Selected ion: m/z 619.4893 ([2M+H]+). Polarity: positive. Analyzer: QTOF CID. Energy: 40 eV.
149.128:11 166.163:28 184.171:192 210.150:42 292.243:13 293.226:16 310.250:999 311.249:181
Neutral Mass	309.2416
Formula	C17H31N3O2
Smiles	C(NC(=O)N1CCCC1C1CC(C)CCC1O)C1(N)CCC1
